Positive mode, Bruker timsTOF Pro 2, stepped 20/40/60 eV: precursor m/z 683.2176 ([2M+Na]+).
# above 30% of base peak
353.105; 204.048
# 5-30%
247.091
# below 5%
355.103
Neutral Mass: 330.1150
Formula: C16H18N4O2S
